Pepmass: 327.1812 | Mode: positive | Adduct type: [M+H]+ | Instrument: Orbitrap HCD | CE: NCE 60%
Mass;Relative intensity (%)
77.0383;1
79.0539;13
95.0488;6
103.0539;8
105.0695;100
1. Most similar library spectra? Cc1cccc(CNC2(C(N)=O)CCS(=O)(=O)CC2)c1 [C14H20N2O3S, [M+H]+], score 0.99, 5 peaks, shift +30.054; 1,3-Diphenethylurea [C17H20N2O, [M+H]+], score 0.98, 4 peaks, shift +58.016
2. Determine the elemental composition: C18H22N4O2
3. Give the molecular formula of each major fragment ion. 105.0695 C8H9+, 103.0539 C8H7+, 79.0539 C6H7+
4. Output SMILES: Cc1ccccc1CN(C)C(=O)c1ccnc(N2CCOCC2)n1
